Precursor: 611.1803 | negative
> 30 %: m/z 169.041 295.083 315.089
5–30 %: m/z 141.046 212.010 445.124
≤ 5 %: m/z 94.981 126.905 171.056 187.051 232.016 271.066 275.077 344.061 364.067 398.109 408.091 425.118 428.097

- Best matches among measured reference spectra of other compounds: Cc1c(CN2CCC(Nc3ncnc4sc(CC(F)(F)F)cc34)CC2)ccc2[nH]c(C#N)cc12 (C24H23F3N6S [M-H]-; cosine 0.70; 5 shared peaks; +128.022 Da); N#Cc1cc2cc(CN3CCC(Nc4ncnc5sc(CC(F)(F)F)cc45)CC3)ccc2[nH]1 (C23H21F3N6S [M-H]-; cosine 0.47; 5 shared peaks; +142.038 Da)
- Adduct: [M+HCOO]-
- Which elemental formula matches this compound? C27H25F3N8OS
- Which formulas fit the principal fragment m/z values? 295.083 C13H13F2N4S-, 275.077 C13H12FN4S-, 232.016 C8H5F3N3S-, 169.041 C10H5N2O-, 141.046 C9H5N2-
- What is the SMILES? N#Cc1cc2cc(CN3CCC(Nc4ncnc5sc(CC(F)(F)F)cc45)CC3)c(O)cc2n1Cc1cn[nH]c1
- MS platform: Orbitrap ID-X
- Collision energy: NCE 60
